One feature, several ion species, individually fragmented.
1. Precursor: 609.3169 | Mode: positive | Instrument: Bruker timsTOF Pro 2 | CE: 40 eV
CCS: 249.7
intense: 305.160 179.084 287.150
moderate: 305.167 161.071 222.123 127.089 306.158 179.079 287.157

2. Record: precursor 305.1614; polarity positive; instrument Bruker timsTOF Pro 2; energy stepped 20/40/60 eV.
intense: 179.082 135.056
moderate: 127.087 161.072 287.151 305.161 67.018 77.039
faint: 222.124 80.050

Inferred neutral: 304.1548 from 609.3169 as [2M+H]+, 304.1541 from 305.1614 as [M+H]+
Question: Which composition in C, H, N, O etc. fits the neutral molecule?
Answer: C15H20N4O3
Question: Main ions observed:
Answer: from the [2M+H]+ precursor, 305.160 C15H21N4O3+; 287.150 C15H19N4O2+; 222.123 C11H16N3O2+; 161.071 C9H9N2O+; 127.089 C6H11N2O+
Question: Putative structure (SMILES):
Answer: Cc1cc(CN(C)C(=O)c2n[nH]c3c2CC(C)OC3C)no1
